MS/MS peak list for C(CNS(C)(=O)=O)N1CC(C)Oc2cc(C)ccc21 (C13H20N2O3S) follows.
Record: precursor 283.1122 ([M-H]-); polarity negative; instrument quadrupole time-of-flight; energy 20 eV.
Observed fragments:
* 78.9735 = 3.6
* 93.9972 = 100.0
* 148.0778 = 4.3
* 162.0932 = 12.1
* 188.1078 = 10.2
* 205.1347 = 52.0
* 283.1137 = 96.3
